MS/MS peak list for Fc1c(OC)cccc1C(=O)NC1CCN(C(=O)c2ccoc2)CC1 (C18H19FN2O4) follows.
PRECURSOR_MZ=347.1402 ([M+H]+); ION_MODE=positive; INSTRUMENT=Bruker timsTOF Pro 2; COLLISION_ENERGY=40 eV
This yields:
large (> 30 %): 95.0133 [C5H3O2+] 153.0354 [C8H6FO2+]. medium (5–30 %): 125.0403 [C7H6FO+]. small (≤ 5 %): 77.0390 [C6H5+] 110.0167 [C6H3FO+] 124.0394 [C6H6NO2+] 178.0868 [C10H12NO2+].
CCS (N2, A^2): 181.8
